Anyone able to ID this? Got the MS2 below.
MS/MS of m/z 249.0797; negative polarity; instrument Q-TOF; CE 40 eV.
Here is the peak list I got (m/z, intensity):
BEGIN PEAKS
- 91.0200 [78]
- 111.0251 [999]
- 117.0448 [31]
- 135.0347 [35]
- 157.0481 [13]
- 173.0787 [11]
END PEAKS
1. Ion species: [M-H]-
2. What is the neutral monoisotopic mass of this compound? 250.0866
3. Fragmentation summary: 111.0251 C6H4FO-
4. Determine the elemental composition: C11H11FN4O2
5. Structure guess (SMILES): n1(C)cnnc1NC(=O)COc1ccccc1F
